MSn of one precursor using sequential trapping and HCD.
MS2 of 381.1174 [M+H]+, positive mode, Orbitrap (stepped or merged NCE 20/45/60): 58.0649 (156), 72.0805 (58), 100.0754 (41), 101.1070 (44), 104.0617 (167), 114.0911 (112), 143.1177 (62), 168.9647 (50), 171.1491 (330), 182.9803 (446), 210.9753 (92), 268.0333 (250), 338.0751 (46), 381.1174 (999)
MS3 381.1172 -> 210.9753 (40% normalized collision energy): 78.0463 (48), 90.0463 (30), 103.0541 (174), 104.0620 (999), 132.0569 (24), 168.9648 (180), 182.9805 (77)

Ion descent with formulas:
C18H26BrN2O2+ -(C9H18N2O)-> C9H8BrO+
Molecular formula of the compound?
C18H25BrN2O2
Give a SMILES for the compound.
O=C(CCc1ccccc1Br)N1CCCN(C2CCOC2)CC1
What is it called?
3-(2-bromophenyl)-1-[4-(oxolan-3-yl)-1,4-diazepan-1-yl]propan-1-one
